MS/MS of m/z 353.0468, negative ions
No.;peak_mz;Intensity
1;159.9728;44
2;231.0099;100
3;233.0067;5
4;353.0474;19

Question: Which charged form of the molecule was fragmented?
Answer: [M-H]-
Question: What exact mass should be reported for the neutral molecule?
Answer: 354.0538
Question: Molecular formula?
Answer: C16H16Cl2N2O3
Question: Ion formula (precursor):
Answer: C16H15Cl2N2O3-
Question: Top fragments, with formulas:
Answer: 231.0099 C9H9Cl2N2O-; 159.9728 C6H4Cl2N-
Question: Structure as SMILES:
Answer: CN(CC(=O)Nc1ccc(Cl)c(Cl)c1)C(=O)CCc1ccco1
Question: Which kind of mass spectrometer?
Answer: Bruker timsTOF Pro 2
Question: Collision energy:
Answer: 20/40/60 eV combined
Question: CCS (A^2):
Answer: 183.2
